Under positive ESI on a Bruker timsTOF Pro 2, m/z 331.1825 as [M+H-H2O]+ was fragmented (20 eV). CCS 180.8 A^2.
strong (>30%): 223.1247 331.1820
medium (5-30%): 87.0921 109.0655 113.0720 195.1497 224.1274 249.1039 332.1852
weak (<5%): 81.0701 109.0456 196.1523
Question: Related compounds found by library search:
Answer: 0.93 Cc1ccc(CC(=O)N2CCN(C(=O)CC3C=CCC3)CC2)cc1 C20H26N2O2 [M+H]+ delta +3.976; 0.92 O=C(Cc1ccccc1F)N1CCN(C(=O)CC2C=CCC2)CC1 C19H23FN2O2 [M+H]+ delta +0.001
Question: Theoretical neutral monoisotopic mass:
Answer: 348.1849
Question: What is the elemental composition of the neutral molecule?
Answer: C19H25FN2O3
Question: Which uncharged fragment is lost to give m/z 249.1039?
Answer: C6H10
Question: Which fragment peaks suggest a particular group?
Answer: 109.0456 = fluorobenzyl
Question: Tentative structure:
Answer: O=C(Cc1ccc(F)cc1)N1CCN(C(=O)CC2(O)CCCC2)CC1
